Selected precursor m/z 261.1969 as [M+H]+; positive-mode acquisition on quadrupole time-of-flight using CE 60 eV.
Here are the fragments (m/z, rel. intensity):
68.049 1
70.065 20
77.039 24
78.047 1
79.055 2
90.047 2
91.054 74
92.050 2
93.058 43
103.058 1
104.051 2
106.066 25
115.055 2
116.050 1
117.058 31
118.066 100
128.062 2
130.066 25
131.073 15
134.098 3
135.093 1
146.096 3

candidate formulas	C13H25FN2O2 (-1.5 ppm), C16H24N2O (+2.9 ppm), C14H29O2P (-3.4 ppm), C15H29ClO (-4.1 ppm), C9H21FN8 (+8.8 ppm)
formula	C16H24N2O
precursor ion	C16H25N2O+
diagnostic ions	77.039 = phenyl; 70.065 = pyrrolinium (proline/pyrrolidine immonium)
groups	amide, aniline nitrogen, benzene ring, pyrrolidine
smiles	CC(C)(C)CC(=O)N1CCC(Nc2ccccc2)C1
